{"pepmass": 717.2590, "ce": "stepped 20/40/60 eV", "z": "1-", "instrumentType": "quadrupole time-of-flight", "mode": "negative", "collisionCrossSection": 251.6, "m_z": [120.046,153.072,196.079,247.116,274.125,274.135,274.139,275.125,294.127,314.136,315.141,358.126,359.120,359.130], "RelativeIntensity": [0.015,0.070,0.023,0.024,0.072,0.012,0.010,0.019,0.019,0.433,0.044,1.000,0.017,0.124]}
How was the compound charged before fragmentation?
[2M-H]-
Formula:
C20H19F2NO3
Propose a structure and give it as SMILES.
CC1(C)C(CNC(=O)c2ccccc2-c2ccccc2C(=O)O)C1(F)F
